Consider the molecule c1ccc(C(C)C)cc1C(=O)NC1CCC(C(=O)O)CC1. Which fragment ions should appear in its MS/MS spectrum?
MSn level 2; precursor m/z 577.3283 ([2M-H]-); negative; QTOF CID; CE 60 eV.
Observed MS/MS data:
over 30%: [288.1608]
5 to 30%: [244.1714 / 162.0931 / 119.0868]
up to 5%: [125.0605]
CCS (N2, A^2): 263.1
